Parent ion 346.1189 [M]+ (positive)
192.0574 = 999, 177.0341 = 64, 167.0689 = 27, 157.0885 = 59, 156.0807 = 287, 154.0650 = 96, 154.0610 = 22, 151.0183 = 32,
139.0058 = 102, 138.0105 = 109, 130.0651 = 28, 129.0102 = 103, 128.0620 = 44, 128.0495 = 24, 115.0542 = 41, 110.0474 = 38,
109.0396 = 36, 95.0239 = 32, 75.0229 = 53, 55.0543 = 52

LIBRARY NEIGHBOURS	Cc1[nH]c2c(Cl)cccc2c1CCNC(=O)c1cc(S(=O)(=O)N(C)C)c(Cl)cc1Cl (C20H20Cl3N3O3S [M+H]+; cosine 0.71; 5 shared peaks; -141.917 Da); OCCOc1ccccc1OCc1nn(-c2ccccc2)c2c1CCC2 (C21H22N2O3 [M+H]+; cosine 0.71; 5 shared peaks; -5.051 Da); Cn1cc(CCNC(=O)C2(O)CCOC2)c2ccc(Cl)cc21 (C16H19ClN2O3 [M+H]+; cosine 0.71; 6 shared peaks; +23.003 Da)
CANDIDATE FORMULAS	C16H19N4O3P (-0.1 ppm), C17H19ClN4O2 (-0.6 ppm), C20H17F3O2 (+4.0 ppm); 41 CHNOPSFCl formulas within 5 ppm
FORMULA	C17H19ClN4O2
FRAGMENTS	192.0574 C11H11ClN+, 157.0885 C11H11N+, 156.0807 C11H10N+, 154.0650 C11H8N+, 138.0105 C7H5ClN+, 128.0620 C10H8+, 75.0229 C6H3+, 55.0543 C4H7+
SMILES	COc1nccc(C(=O)NCC2CCN(c3ccc(Cl)cc3)C2)n1
INSTRUMENT	Orbitrap ID-X, MSn scans merged into one pseudo-MS2
COLLISION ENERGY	merged NCE 20/30/40/60
